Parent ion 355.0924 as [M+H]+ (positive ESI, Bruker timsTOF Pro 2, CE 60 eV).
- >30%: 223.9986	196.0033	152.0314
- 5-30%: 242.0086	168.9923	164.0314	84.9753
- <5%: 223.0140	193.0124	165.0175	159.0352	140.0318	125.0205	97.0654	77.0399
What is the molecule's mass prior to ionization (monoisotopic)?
354.0850
What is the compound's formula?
C16H16F2N2O3S
Write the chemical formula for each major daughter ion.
223.9986 C10H4F2NOS+
Rings/DBs:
9
Identify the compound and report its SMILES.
O=C(NC1(CO)CCOCC1)c1csc(-c2c(F)cccc2F)n1
